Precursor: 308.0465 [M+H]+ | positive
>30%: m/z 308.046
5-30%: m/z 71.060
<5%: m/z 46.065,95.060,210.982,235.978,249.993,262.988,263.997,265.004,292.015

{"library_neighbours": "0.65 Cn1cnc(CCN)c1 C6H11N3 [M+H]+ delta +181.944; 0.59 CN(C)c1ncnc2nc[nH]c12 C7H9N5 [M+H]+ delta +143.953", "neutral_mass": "307.0392", "formula": "C13H11Cl2N5", "fragments": "265.004 C11H7Cl2N4+, 262.988 C11H5Cl2N4+", "groups": "benzene ring, pyrazole, pyrimidine, aryl chloride", "smiles": "CN(C)c1ncnc2c1cnn2-c1ccc(Cl)c(Cl)c1", "instrument": "Orbitrap ID-X", "collision_energy": "NCE 20/60 merged"}
